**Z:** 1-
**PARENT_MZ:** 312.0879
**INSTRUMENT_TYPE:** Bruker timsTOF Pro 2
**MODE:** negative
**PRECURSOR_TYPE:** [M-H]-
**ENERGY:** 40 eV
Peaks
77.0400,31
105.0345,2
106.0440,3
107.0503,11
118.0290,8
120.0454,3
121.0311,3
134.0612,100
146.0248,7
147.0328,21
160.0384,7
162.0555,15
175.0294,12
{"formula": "C17H15NO5", "smiles": "CN(Cc1ccc2c(c1)OCO2)C(=O)c1cccc(C(=O)O)c1"}
